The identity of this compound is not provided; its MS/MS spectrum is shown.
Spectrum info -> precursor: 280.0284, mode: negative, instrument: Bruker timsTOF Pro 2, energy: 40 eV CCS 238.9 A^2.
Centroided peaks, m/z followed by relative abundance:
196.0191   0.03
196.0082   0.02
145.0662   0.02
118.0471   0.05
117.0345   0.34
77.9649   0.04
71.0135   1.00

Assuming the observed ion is [M-H]-, M is 280.0284 + 1.0073 = 281.0357 Da.
Formula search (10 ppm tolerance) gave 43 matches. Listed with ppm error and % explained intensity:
C10H13F2NO2S2 +0.4 ppm, 100%
C12H11NO5S -0.4 ppm, 100%
C7H14F3NO3S2 -3.7 ppm, 100%
C7H11F4NO4S +4.2 ppm, 100%
Candidates C12H11NO5S and C10H13F2NO2S2 explain the spectrum equally; C12H11NO5S is correct (-0.4 ppm, RDBE 8).
Here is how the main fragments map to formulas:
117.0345 C8H5O-, loss of C4H5NO4S
77.9649 NO2S-, loss of C12H10O3
71.0135 C3H3O2-, loss of C9H7NO3S
Fragment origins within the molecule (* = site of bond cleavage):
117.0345 *c1cc2ccccc2o1
71.0135 *CC(*)C(=O)O
The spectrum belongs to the C12H11NO5S compound O=C(O)C1CCN1S(=O)(=O)c1cc2ccccc2o1.
